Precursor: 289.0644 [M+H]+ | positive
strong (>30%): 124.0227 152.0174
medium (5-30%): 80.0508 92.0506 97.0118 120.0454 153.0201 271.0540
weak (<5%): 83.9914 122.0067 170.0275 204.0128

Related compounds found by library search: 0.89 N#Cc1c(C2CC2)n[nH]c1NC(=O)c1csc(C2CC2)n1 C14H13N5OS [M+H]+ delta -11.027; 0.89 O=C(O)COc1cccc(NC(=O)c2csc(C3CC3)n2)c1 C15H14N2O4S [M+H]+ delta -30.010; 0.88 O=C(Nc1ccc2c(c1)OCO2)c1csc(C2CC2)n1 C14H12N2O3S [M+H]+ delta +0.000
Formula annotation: C14H12N2O3S
Main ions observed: 271.0540 C14H11N2O2S+, 152.0174 C7H6NOS+, 124.0227 C6H6NS+, 120.0454 C7H6NO+, 92.0506 C6H6N+
What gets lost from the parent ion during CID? H2O (water) to 271.0540
Which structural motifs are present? carboxylic acid; amide; benzene ring; thiazole
Elucidated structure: c1(C(=O)Nc2ccc(C(=O)O)cc2)csc(C2CC2)n1
Which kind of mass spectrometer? Bruker timsTOF Pro 2
CE: 40 eV
Collision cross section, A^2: 170.9
